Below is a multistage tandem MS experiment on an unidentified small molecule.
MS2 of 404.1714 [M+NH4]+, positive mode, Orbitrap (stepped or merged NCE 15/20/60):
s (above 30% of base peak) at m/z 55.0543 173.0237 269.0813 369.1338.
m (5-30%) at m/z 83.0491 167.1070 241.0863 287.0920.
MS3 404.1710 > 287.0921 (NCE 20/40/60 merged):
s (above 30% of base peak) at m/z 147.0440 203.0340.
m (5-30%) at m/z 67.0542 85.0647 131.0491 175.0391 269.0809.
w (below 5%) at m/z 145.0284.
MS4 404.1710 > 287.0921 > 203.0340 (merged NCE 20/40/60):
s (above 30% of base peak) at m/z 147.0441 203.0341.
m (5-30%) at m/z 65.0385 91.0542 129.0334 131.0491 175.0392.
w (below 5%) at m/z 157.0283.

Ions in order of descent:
C21H26NO7+ -(C5H11NO2)-> C16H15O5+ -(C5H8O)-> C11H7O4+
Q: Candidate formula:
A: C21H22O7
Q: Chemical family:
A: Phenylpropanoids and polyketides > Coumarins and derivatives > Furanocoumarins
Q: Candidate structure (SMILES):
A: O(C(=O)C(C)=CC)C(C)(C)C(O)COc1c2occc2cc2ccc(=O)oc12
Q: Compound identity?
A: [3-hydroxy-2-methyl-4-(7-oxofuro[3,2-g]chromen-9-yl)oxybutan-2-yl] (Z)-2-methylbut-2-enoate
